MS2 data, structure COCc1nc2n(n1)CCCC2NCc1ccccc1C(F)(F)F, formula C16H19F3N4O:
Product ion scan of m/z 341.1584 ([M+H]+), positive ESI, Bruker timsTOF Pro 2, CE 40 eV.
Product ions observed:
<peaks>
82.040 4.0 [C3H4N3+]
99.055 2.0
108.056 4.3 [C5H6N3+]
109.046 2.0
134.072 5.3
135.079 3.8
136.056 3.4 [C8H7FN+]
136.088 45.0
159.043 100.0 [C8H6F3+]
166.099 31.0 [C8H12N3O+]
208.094 9.0
228.100 30.2 [C12H13F3N+]
309.133 2.3 [C15H16F3N4+]
</peaks>
CCS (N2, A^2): 169.4
